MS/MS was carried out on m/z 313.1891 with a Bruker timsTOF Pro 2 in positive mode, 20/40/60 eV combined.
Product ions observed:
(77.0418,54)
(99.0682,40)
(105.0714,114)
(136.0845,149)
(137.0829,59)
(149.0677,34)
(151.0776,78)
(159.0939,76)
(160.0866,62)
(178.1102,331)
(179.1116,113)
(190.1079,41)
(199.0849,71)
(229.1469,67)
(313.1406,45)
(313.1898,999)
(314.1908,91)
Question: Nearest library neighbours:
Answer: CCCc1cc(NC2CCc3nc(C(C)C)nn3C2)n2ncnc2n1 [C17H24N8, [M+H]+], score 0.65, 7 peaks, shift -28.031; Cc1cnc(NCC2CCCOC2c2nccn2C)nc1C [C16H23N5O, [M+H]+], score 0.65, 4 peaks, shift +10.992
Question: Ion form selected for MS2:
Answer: [M+H]+
Question: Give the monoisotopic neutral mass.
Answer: 312.1811
Question: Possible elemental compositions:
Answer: C17H23F3N2 (+1.6 ppm), C15H20N8 (+2.3 ppm), C9H22F2N8O2 (-5.0 ppm), C13H30Cl2N4 (-9.4 ppm), C16H25FN2O3 (-9.9 ppm); 23 CHNOPSFCl formulas within 10 ppm
Question: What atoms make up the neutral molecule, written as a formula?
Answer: C15H20N8
Question: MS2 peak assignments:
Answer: 199.0849 C10H9N5+; 190.1079 C9H12N5+; 178.1102 C8H12N5+; 137.0829 C6H9N4+
Question: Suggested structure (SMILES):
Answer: CCCc1cc(NC2CCc3nc(C)nn3C2)n2ncnc2n1
